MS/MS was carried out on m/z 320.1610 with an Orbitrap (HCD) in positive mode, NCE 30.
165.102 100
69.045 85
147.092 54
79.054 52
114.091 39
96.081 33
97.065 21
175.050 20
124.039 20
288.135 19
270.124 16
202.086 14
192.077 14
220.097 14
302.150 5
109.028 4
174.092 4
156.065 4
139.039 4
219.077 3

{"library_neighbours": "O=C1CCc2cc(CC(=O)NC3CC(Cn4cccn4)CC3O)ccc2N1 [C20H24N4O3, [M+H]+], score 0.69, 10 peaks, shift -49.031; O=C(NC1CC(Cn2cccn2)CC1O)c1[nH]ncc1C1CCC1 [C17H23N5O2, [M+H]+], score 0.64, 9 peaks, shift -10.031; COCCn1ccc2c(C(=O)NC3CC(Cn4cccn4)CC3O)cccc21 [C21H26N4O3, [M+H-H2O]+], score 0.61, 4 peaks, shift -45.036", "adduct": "[M+H]+", "formula": "C16H21N3O4", "precursor_ion": "C16H22N3O4+", "rdbe": "8", "smiles": "c1ccn(CC2CC(O)C(NC(=O)c3occc3COC)C2)n1"}
